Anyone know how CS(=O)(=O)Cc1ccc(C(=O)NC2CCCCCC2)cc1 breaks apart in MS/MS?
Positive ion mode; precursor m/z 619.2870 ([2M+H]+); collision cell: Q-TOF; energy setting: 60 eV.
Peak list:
Mz 310.147 Int 61, Mz 214.054 Int 94, Mz 134.061 Int 100, Mz 118.042 Int 6, Mz 106.066 Int 7, Mz 92.063 Int 4
Collision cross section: 243.8
